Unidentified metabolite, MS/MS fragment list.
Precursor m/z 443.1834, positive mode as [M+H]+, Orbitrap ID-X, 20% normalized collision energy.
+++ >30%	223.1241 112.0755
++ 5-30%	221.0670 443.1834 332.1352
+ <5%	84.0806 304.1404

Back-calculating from [M+H]+, 443.1834 - 1.0073 yields a neutral mass of 442.1761 Da.
Mass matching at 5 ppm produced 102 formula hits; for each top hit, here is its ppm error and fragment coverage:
C21H31FN2O3S2 +0.2 ppm, 100%
C19H25F3N6OS -0.3 ppm, 100%
C18H27ClF4N4O2 +0.6 ppm, 100%
C21H23FN6O4 -0.8 ppm, 100%
Coverage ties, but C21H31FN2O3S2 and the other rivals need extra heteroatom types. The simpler C21H23FN6O4 is right (-0.8 ppm; RDBE 13).
Observed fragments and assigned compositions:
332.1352 C15H18N5O4+, loss of C6H6FN
223.1241 C12H16FN2O+, loss of C9H8N4O3
221.0670 C9H9N4O3+, loss of C12H15FN2O
112.0755 C6H10NO+, loss of C15H14FN5O3
Fragmentation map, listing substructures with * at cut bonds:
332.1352 *C(=O)C1CCN(C(=O)CCc2nc3c([nH]2)c(=O)[nH]c(=O)n3C)CC1
223.1241 *N1CCC(C(=O)Nc2cccc(F)c2)CC1
221.0670 *C(=O)CCc1nc2c([nH]1)c(=O)[nH]c(=O)n2C
Note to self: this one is Cn1c(=O)[nH]c(=O)c2[nH]c(CCC(=O)N3CCC(C(=O)Nc4cccc(F)c4)CC3)nc21, C21H23FN6O4.
Be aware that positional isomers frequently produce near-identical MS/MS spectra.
